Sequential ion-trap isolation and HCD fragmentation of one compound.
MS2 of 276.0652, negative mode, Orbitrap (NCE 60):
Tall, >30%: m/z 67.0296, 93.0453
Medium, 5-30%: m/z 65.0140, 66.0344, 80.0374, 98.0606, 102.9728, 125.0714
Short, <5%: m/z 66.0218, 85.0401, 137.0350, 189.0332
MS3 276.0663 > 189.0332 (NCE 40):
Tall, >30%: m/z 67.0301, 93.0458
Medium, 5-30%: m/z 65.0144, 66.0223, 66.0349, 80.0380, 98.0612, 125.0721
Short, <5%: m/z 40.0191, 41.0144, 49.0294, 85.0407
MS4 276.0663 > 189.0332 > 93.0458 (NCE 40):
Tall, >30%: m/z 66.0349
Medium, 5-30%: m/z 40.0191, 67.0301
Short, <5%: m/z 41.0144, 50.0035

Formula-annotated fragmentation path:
C9H14N3O5S- -(C3H5NO2)-> C6H9N2O3S- -(CH4O3S)-> C5H5N2-
adduct: [M-H]-
formula: C9H15N3O5S
smiles: COCCn1cc(S(=O)(=O)N(C)CC(=O)O)cn1
